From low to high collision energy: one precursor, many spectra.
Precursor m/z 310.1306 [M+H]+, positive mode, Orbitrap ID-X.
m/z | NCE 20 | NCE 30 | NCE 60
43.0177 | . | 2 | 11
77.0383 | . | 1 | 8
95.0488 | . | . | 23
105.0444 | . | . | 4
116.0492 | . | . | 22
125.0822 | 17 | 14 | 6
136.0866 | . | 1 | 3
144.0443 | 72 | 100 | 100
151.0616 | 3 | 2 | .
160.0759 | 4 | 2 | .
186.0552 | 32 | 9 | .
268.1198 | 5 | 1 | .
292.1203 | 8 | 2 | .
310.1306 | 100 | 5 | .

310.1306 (C16H16N5O2+) is most intense at low collision energy but is overtaken by 144.0443 (C9H6NO+) at high collision energy.
1. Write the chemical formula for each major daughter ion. 186.0552 C11H8NO2+, 144.0443 C9H6NO+, 125.0822 C5H9N4+, 116.0492 C8H6N+
2. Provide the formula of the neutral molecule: C16H15N5O2
3. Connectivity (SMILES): Cc1onc(-c2ccccc2)c1C(=O)Nc1nncn1C1CC1
4. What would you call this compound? N-(4-cyclopropyl-4H-1,2,4-triazol-3-yl)-5-methyl-3-phenyl-1,2-oxazole-4-carboxamide
